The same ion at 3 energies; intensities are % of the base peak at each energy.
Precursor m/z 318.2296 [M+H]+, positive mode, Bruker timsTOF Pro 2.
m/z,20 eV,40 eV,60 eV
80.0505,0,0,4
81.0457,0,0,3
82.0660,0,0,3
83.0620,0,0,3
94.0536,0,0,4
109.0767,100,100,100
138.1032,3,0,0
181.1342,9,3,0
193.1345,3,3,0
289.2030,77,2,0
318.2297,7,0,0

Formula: C17H27N5O
Smiles: CCn1nccc1C1OCCCC1CNCc1c(C)cnn1C
Name: [(1,4-dimethyl-1H-pyrazol-5-yl)methyl]({[(2R,3S)-2-(1-ethyl-1H-pyrazol-5-yl)oxan-3-yl]methyl})amine
